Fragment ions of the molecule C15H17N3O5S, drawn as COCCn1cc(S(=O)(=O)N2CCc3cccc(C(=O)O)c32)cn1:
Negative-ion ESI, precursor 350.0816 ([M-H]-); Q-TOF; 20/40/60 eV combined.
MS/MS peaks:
93.046   7% "C5H5N2-", 108.045   3% "C6H6NO-", 116.051   4% "C8H6N-", 118.030   6% "C7H4NO-", 125.072   23% "C6H9N2O-", 144.046   6% "C9H6NO-", 156.083   2%, 188.035   8%, 189.035   27%, 205.029   2%, 242.130   6%, 306.092   100% "C14H16N3O3S-", 350.081   4% "C15H16N3O5S-"
